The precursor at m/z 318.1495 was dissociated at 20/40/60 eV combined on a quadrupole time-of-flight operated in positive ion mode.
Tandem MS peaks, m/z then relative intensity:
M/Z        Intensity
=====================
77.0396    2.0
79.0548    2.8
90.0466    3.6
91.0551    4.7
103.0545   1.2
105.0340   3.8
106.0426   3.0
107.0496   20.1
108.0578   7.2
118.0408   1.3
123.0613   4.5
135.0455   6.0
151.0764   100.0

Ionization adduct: [M+H]+. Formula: C18H20FNO3. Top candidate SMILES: COc1ccc(CNC(=O)CCc2ccccc2F)cc1OC.
